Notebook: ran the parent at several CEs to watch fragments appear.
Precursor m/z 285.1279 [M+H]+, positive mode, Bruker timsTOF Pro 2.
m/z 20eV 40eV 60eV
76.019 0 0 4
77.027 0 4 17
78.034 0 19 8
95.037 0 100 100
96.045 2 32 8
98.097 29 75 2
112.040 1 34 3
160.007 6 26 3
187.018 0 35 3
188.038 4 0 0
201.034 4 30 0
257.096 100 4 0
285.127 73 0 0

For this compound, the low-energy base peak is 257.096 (C11H17N2O3S+) and the high-energy base peak is 95.037 (C5H5NO+).
Top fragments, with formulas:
257.096 C11H17N2O3S+; 201.034 C7H9N2O3S+; 160.007 C5H6NO3S+; 98.097 C6H12N+; 96.045 C5H6NO+; 95.037 C5H5NO+; 78.034 C5H4N+; 77.027 C5H3N+
Predicted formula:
C13H20N2O3S
Can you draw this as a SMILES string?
C=C(C)CN(CC)S(=O)(=O)c1ccc(OCC)nc1
Proper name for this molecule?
6-ethoxy-N-ethyl-N-(2-methylprop-2-en-1-yl)pyridine-3-sulfonamide
